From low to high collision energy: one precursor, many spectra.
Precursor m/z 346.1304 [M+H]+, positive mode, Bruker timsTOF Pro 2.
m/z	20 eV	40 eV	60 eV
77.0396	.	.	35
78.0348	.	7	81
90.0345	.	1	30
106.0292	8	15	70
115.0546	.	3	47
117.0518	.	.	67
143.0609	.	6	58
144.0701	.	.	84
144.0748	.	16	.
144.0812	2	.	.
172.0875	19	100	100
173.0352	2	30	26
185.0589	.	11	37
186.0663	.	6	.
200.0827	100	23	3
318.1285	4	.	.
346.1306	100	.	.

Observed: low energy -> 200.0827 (C11H10N3O+) base peak; high energy -> 172.0875 (C10H10N3+) base peak.
Fragments: 200.0827 C11H10N3O+, 173.0352 C9H5N2O2+, 172.0875 C10H10N3+, 144.0701 C9H8N2+, 143.0609 C9H7N2+, 78.0348 C5H4N+, 77.0396 C6H5+
Formula: C19H15N5O2
Name: N-methyl-N-(5-phenyl-1H-pyrazol-3-yl)-5-(pyridin-3-yl)-1,2-oxazole-3-carboxamide
Smiles: CN(C(=O)c1cc(-c2cccnc2)on1)c1cc(-c2ccccc2)[nH]n1
